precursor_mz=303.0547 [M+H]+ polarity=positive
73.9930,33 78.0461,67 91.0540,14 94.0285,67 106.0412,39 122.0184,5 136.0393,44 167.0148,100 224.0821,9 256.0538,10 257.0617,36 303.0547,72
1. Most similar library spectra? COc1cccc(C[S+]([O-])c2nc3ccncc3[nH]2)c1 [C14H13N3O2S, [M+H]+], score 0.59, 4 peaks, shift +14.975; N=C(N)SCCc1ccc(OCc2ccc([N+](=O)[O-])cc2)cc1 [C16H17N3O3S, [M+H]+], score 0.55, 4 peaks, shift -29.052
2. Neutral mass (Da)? 302.0474
3. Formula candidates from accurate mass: C7H9F3N4O6 (0.0 ppm), C12H18Cl2F2S (0.0 ppm), C13H10N4O3S (+0.2 ppm), C13H7F5N2O (-1.4 ppm), C10H14ClF3N2OS (+2.2 ppm); 30 CHNOPSFCl formulas within 5 ppm
4. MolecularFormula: C13H10N4O3S
5. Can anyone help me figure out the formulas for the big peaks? 167.0148 C6H5N3OS+; 136.0393 C7H6NO2+; 106.0412 C7H6O+; 94.0285 C5H4NO+; 78.0461 C6H6+
6. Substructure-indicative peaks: 91.0540 = benzyl/tropylium
7. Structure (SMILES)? O=[N+]([O-])c1ccc(CSc2n[nH]c(-c3ccco3)n2)cc1
8. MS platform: Orbitrap ID-X
9. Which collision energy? merged NCE 20/30/60
